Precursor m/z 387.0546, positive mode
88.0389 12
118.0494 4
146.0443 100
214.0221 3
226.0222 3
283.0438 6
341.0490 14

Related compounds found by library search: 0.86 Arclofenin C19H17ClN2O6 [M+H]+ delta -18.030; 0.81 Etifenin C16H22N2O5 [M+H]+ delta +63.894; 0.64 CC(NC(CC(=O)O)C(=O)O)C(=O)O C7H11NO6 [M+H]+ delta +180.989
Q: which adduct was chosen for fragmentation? [M+H]+
Determine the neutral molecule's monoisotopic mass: 386.0477
Deduce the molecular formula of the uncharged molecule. C15H19BrN2O5
Main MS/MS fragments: 341.0490 C14H18BrN2O3+; 283.0438 C12H16BrN2O+; 226.0222 C10H13BrN+; 146.0443 C5H8NO4+; 118.0494 C4H8NO3+; 88.0389 C3H6NO2+
What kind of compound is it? Amino acids, peptides, and analogues
Compound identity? Mebrofenin
Annotated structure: Cc1cc(C)c(NC(=O)CN(CC(=O)O)CC(=O)O)c(C)c1Br
MS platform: Orbitrap ID-X
Collision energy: NCE 20
